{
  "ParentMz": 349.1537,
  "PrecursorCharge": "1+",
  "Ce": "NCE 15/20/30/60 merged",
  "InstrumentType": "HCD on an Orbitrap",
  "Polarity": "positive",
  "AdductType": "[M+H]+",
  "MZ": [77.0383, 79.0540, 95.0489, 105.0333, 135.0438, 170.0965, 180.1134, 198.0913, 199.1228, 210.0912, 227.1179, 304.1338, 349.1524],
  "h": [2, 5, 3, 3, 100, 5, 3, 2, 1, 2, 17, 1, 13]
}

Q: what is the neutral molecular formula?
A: C21H20N2O3
Q: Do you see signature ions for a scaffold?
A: 135.0438 = methylenedioxybenzyl or methoxybenzoyl
Q: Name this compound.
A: N-[(2H-1,3-BENZODIOXOL-5-YL)METHYL]-2-[1-(4-METHYLPHENYL)-1H-PYRROL-2-YL]ACETAMIDE
Q: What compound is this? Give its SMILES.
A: O1COc2ccc(CNC(=O)Cc3cccn3-c3ccc(C)cc3)cc21
